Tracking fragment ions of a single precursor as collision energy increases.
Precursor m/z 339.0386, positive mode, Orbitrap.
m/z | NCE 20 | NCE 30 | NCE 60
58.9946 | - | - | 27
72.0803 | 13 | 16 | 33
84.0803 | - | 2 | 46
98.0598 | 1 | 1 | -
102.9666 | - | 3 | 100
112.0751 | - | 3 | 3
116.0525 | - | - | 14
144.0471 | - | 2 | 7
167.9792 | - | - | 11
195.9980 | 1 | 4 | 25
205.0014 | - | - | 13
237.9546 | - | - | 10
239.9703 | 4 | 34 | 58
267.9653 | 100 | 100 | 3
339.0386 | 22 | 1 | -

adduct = [M+H]+
formula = C15H15ClN2OS2
smiles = c1(Cl)ccc(-c2csc(SCC(=O)N3CCCC3)n2)cc1
